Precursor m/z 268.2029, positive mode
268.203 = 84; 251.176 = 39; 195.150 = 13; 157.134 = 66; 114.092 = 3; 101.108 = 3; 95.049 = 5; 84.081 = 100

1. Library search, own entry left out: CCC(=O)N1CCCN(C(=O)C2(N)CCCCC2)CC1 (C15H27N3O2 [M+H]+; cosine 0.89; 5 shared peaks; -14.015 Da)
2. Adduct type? [M+H]+
3. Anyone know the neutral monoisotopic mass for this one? 267.1947
4. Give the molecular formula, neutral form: C14H25N3O2
5. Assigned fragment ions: 251.176 C14H23N2O2+, 157.134 C8H17N2O+, 84.081 C5H10N+
6. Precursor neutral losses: H3N (ammonia) to 251.176
7. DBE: 4
8. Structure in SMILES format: CCC(=O)N1CCCN(C(=O)C2(N)CCCC2)CC1
9. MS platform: Bruker timsTOF Pro 2
10. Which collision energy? 20 eV
